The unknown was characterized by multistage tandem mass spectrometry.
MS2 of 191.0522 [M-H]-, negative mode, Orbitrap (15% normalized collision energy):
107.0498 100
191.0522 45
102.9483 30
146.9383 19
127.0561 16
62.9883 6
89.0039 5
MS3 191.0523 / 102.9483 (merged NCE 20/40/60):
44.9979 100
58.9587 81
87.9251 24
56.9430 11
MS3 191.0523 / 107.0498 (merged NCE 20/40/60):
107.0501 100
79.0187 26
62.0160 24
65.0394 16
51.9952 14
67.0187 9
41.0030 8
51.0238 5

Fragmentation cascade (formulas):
C8H9F2O3-, minus CH2F2O2 gives C7H7O-
formula: C8H10F2O3
smiles: CC1(C(=O)O)CCOC12CC2(F)F
